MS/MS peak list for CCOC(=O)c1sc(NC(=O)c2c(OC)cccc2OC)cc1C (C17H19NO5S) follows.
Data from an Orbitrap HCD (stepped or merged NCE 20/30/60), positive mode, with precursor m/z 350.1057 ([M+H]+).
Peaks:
mzs = np.array([79.054,122.036,150.031,165.055,168.042,350.106])
intensities = np.array([2,5,12,100,12,5])
assignment = ["C6H7+","C7H6O2+","C8H6O3+","C9H9O3+","","C17H20NO5S+"]
